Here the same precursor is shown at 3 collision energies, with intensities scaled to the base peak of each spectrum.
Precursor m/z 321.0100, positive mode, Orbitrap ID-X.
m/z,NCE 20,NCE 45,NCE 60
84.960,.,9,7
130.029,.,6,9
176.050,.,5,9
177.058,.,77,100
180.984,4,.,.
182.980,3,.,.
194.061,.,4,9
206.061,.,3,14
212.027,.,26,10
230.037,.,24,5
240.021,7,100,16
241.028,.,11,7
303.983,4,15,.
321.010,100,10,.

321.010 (C14H10ClN2O3S+) dominates at low energy and 177.058 (C13H7N+) at high energy.
Question: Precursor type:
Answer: [M+H-H2O]+
Question: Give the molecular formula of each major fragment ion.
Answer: 303.983 C14H7ClNO3S+; 241.028 C14H8ClNO+; 240.021 C14H7ClNO+; 230.037 C13H9ClNO+; 212.027 C13H7ClN+; 206.061 C14H8NO+; 177.058 C13H7N+
Question: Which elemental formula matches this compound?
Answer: C14H11ClN2O4S
Question: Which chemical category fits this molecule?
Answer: Isoindolines
Question: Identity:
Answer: chlorthalidone
Question: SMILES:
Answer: c1cc(Cl)c(S(N)(=O)=O)cc1C1(O)NC(=O)c2ccccc21
